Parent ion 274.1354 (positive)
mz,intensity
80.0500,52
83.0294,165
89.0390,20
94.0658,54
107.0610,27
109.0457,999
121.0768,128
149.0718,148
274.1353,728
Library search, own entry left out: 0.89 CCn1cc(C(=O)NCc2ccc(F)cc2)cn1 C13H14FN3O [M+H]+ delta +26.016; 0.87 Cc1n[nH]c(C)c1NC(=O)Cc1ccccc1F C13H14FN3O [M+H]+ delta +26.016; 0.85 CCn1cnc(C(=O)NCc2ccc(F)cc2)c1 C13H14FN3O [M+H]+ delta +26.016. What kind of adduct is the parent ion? [M+H]+. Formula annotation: C15H16FN3O. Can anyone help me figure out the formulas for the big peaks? 149.0718 C8H9N2O+, 109.0457 C7H6F+, 80.0500 C5H6N+. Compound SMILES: Cn1cc(C2CC2C(=O)NCc2ccccc2F)cn1. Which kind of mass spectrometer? Bruker timsTOF Pro 2. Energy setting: 20/40/60 eV combined. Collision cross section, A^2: 175.8.
